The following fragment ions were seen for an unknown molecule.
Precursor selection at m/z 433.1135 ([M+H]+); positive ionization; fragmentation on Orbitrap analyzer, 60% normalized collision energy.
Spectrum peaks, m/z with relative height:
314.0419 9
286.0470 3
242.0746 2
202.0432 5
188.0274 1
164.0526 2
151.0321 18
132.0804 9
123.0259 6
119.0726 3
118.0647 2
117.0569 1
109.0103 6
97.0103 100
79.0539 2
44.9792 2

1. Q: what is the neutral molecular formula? C23H20N4OS2
2. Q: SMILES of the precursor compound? O=C(CSc1nnc(Cc2cccs2)n1-c1ccccc1)N1CCc2ccccc21
